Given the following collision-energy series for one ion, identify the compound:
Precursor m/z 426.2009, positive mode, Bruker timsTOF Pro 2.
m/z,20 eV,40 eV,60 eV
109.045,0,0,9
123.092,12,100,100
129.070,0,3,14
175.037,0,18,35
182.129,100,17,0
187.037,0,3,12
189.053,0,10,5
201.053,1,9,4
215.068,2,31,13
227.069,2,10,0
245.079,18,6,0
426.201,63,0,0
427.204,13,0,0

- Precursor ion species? [M+H]+
- Fragment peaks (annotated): 245.079 C12H12F3O2+, 215.068 C11H10F3O+, 187.037 C9H6F3O+, 182.129 C9H16N3O+, 175.037 C8H6F3O+, 129.070 C10H9+
- What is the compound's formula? C21H26F3N3O3
- Annotated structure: Cc1n[nH]c(C)c1C(C)CC(=O)NC1(c2cccc(OC(F)(F)F)c2)CCOCC1
